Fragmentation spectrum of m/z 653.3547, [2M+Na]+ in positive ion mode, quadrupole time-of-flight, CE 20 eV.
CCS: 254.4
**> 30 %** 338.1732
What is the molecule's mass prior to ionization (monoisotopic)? 315.1834
Deduce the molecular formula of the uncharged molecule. C19H25NO3
Fragment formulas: 338.1732 C19H25NNaO3+
